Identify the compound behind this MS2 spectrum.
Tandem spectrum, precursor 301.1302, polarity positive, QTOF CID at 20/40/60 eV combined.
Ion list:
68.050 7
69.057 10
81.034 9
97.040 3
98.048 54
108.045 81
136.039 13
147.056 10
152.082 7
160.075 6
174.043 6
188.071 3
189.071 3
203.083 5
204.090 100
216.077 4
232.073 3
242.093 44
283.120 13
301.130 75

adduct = [M+H]+
formula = C15H16N4O3
name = 2-cyano-2,2-dimethyl-N-{4-[(5-methyl-1,3,4-oxadiazol-2-yl)methoxy]phenyl}acetamide
smiles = c1(C)nnc(COc2ccc(NC(=O)C(C)(C)C#N)cc2)o1
